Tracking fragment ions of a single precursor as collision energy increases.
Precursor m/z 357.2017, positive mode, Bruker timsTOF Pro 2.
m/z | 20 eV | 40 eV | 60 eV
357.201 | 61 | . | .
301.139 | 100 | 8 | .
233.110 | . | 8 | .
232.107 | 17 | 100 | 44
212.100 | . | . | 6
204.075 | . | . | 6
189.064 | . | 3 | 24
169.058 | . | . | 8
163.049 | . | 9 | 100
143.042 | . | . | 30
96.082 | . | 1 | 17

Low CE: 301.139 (C12H16F3N6+) most intense. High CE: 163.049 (C6H6F3N2+) most intense.
Fragmented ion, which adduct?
[M+H]+
Fragmentation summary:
301.139 C12H16F3N6+; 232.107 C10H13F3N3+; 189.064 C8H8F3N2+; 163.049 C6H6F3N2+; 143.042 C6H5F2N2+; 96.082 C6H10N+
Which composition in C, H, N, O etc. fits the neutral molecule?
C16H23F3N6
Identify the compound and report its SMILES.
c1(CN2CCCC(c3ncc(C(F)(F)F)[nH]3)C2)ncnn1C(C)(C)C
